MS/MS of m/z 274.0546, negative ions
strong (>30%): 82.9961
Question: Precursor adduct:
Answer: [M-H]-
Question: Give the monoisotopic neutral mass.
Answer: 275.0616
Question: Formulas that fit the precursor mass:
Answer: C8H12F3NO6 (+0.7 ppm), C14H13NO3S (+1.0 ppm), C11H12ClF2N3O (-6.6 ppm); 35 CHNOPSFCl formulas within 10 ppm
Question: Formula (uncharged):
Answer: C14H13NO3S
Question: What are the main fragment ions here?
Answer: 82.9961 C4H3S-
Question: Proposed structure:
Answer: O=C(O)CCc1ccc(NC(=O)c2cccs2)cc1
Question: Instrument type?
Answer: Bruker timsTOF Pro 2
Question: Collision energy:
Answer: 60 eV
Question: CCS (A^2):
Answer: 175.6
